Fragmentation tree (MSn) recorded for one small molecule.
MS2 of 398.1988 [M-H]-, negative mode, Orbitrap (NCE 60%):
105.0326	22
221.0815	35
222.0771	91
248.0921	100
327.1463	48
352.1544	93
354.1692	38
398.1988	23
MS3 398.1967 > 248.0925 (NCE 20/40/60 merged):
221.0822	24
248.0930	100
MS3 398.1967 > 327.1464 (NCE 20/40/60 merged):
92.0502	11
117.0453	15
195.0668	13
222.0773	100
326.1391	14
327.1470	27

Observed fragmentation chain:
C24H24N5O- -(C10H14O)-> C14H10N5-
C24H24N5O- -(C4H7O)-> C20H17N5-
Elemental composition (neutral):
C24H25N5O
What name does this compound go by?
N-(3,5-DIMETHYLPHENYL)-2-[4-(MORPHOLIN-4-YL)PHENYL]IMIDAZO[1,2-A]PYRAZIN-3-AMINE
Output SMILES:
Cc1cc(C)cc(Nc2c(-c3ccc(N4CCOCC4)cc3)nc3cnccn23)c1
